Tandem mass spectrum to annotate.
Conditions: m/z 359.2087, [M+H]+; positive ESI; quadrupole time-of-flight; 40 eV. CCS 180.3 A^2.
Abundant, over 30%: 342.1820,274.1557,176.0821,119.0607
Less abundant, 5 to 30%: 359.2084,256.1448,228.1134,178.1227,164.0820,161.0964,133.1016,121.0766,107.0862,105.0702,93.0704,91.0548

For [M+H]+ the neutral molecule weighs 359.2087 - 1.0073 = 358.2014.
Q: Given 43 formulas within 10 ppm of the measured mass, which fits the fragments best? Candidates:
C12H26N10OS +0.7 ppm, 93%
C19H26N4O3 +2.6 ppm, 100%
C14H27ClN8O +5.0 ppm, 80%
C13H27N8O2P +5.5 ppm, 96%
C12H23FN10O2 +6.9 ppm, 81%
C19H26N4O3 accounts for the largest share of fragment intensity and is selected (+2.6 ppm, RDBE 9).
Peak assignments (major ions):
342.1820 C19H24N3O3+, loss of ammonia (H3N)
274.1557 C15H20N3O2+, loss of C4H7NO
228.1134 C13H14N3O+, loss of C6H13NO2
176.0821 C9H10N3O+, loss of C10H17NO2
121.0766 C7H9N2+, loss of C12H18N2O3
119.0607 C7H7N2+, loss of C12H20N2O3
93.0704 C7H9+, loss of C12H18N4O3
For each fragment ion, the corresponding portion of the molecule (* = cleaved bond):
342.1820 *C(=O)C1CCOC1CC1CCN(C(=O)c2ccnc(C3CC3)n2)CC1
228.1134 *C1CCN(C(=O)c2ccnc(C3CC3)n2)CC1
121.0766 *c1ccnc(C2CC2)n1
119.0607 *c1ccnc(C2CC2)n1
The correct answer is (2R,3R)-2-{[1-(2-cyclopropylpyrimidine-4-carbonyl)piperidin-4-yl]methyl}oxolane-3-carboxamide, C19H26N4O3, SMILES NC(=O)C1CCOC1CC1CCN(C(=O)c2ccnc(C3CC3)n2)CC1.
